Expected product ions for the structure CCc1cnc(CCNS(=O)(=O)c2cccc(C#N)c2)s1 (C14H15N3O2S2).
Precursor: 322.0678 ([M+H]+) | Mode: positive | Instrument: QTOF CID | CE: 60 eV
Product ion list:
- Intense (above 30% of base peak): 102.034, 112.022, 125.030
- Moderate (5-30%): 75.023, 87.026, 127.045, 130.040, 140.053
